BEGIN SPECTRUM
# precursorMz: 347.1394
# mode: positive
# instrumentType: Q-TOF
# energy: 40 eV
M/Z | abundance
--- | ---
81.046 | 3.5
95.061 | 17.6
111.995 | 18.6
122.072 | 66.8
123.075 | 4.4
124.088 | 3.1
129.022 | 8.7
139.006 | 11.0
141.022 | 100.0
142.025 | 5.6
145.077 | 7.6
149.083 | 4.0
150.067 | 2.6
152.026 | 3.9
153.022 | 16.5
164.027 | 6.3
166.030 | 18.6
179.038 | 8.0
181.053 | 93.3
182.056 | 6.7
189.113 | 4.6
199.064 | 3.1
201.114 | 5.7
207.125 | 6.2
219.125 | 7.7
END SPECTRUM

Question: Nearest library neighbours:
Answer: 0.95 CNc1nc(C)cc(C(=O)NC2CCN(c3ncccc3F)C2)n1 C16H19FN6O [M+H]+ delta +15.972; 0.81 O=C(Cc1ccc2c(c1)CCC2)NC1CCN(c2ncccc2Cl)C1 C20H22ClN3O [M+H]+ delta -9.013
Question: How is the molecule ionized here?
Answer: [M+H]+
Question: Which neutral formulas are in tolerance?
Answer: C12H27ClN2O5S (-2.3 ppm), C16H19ClN6O (+3.6 ppm), C16H27ClN2S2 (+4.9 ppm), C16H24FO5P (-7.0 ppm); 78 CHNOPSFCl formulas within 10 ppm
Question: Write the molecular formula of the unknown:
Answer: C16H19ClN6O
Question: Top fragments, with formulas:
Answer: 181.053 C9H10ClN2+; 141.022 C6H6ClN2+; 122.072 C6H8N3+
Question: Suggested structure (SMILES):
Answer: O=C(NC1CCN(c2ncccc2Cl)C1)c1cc(C)nc(NC)n1
